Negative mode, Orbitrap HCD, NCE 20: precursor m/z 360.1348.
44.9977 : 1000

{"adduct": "[M+HCOO]-", "neutral_mass": "315.1365", "formula": "C12H21N5O3S", "precursor_ion": "C13H22N5O5S-", "smiles": "CCNC(=O)NC1CCN(S(=O)(=O)c2cnn(C)c2)CC1"}
